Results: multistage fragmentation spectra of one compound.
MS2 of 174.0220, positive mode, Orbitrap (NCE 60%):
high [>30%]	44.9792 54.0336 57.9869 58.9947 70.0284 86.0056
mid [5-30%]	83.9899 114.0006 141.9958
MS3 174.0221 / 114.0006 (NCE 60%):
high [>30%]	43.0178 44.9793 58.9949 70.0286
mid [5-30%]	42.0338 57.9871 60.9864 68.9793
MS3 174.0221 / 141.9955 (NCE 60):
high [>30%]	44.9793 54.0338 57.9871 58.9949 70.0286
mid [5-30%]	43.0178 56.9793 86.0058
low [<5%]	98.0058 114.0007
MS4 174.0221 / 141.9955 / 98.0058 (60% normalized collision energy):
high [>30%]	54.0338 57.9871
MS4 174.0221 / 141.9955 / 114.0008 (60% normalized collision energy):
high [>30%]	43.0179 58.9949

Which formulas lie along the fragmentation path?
C6H8NO3S+, minus C2H4O2 gives C4H4NOS+
C6H8NO3S+, minus CH4O gives C5H4NO2S+, minus CO2 gives C4H4NS+
C6H8NO3S+, minus CH4O gives C5H4NO2S+, minus CO gives C4H4NOS+
{"adduct": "[M+H]+", "formula": "C6H7NO3S", "smiles": "C(OC)c1ncc(C(=O)O)s1"}
